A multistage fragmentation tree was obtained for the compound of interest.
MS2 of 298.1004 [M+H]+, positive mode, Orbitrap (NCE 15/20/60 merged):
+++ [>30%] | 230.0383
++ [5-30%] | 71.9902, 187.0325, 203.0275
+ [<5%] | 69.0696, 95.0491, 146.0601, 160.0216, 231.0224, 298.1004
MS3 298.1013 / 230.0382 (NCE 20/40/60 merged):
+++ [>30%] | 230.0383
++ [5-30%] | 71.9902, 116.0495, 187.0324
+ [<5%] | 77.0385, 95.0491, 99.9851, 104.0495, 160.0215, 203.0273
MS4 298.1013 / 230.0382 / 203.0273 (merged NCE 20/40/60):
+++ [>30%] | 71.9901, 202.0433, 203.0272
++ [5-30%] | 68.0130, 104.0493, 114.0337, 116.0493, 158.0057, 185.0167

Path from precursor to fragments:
C16H16N3OS+, minus C5H8 gives C11H8N3OS+, minus CHN gives C10H7N2OS+
What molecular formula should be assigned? C16H15N3OS
Can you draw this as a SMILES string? CC(C)=CCn1cnc2c(-c3ccccc3)nsc2c1=O
